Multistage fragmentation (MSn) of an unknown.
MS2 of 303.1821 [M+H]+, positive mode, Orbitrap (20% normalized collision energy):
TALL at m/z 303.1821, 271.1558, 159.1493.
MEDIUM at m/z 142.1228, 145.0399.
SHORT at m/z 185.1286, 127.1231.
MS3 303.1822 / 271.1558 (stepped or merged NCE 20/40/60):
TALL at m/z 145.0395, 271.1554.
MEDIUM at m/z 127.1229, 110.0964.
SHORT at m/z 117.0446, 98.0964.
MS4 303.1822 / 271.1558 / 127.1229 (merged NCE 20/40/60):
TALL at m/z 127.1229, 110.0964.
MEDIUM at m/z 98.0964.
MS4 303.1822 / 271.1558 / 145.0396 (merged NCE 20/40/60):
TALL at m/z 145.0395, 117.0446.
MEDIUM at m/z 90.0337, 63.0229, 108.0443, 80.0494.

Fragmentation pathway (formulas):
C16H23N4O2+, minus CH4O gives C15H19N4O+, minus C8H4N2O gives C7H15N2+
C16H23N4O2+, minus CH4O gives C15H19N4O+, minus C7H14N2 gives C8H5N2O+
What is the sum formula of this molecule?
C16H22N4O2
What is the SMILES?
COCC1(CNC(=O)c2c[nH]c3ncccc23)CCNCC1
Record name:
N-{[4-(methoxymethyl)piperidin-4-yl]methyl}-1H-pyrrolo[2,3-b]pyridine-3-carboxamide
